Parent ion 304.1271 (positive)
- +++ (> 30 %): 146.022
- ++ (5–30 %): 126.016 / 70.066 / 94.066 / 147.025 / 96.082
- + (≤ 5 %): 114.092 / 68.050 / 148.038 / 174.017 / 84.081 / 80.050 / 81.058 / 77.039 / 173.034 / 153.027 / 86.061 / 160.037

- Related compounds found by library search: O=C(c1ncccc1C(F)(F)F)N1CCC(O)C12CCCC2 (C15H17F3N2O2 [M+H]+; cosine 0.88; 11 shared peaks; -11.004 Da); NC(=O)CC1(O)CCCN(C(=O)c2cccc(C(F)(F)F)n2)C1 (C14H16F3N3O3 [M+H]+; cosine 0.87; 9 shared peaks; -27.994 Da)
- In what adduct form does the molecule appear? [M+H]+
- Neutral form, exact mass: 303.1195
- What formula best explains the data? C13H16F3N3O2
- Identify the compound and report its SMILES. FC(F)(F)c1cccnc1C(=O)NCC1CNCCCO1
- Give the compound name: N-[(1,4-oxazepan-2-yl)methyl]-3-(trifluoromethyl)pyridine-2-carboxamide
- Instrument: Bruker timsTOF Pro 2
- Which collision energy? 60 eV
- Collision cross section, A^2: 161.0
